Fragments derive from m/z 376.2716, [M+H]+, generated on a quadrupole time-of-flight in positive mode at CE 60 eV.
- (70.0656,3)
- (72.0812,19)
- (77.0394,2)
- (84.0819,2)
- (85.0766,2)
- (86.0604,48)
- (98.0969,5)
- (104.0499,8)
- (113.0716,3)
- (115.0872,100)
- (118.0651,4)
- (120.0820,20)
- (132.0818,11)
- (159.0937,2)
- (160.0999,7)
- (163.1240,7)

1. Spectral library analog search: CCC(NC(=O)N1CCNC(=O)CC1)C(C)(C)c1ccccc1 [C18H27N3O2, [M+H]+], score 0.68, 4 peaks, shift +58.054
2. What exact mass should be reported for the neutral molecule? 375.2634
3. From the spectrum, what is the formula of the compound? C20H33N5O2
4. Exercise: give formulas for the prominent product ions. 132.0818 C9H10N+; 120.0820 C8H10N+; 115.0872 C5H11N2O+; 86.0604 C4H8NO+; 72.0812 C4H10N+
5. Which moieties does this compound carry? amide, primary amine, tertiary amine, aniline nitrogen, benzene ring, piperazine
6. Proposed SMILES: CC(C)C(N)C(=O)NCC(=O)NCC(C)N1CCN(c2ccccc2)CC1
7. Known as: (2S)-2-amino-3-methyl-N-({[2-(4-phenylpiperazin-1-yl)propyl]carbamoyl}methyl)butanamide
